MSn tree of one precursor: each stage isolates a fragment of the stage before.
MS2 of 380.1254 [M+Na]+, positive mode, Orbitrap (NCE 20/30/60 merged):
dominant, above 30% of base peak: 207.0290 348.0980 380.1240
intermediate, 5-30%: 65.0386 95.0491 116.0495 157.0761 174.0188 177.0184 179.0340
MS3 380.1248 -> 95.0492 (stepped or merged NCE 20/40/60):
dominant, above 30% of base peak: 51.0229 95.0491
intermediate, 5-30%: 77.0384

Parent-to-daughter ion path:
C20H20FNNaO4+ -(C14H13FNNaO3)-> C6H7O+
{"formula": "C20H20FNO4", "smiles": "C(=O)(O)C12COc3c(OC)cccc3C1CN(Cc1cccc(F)c1)C2"}
